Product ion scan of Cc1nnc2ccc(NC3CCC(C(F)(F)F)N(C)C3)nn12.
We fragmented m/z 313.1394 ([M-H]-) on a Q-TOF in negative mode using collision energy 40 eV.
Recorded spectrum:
short (≤ 5 %) at m/z 147.067 [C7H7N4-] / 131.048 / 253.121 [C13H13N6-] / 121.051 [C5H5N4-] / 132.056 / 106.041 / 293.132 [C13H15F2N6-] / 132.044 [C6H4N4-].
medium (5–30 %) at m/z 120.056 / 313.139 [C13H16F3N6-].
tall (> 30 %) at m/z 174.078 [C8H8N5-] / 148.062 [C6H6N5-] / 243.137 [C12H15N6-] / 133.052 [C6H5N4-].
CCS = 169.2
